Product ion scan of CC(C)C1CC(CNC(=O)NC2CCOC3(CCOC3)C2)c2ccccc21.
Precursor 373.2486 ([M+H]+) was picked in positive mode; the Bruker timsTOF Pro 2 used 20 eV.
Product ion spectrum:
74.061  0.04
117.071  0.04
141.091  0.09
158.118  1.00
173.133  0.03
190.159  0.04
233.165  0.74
373.249  0.31
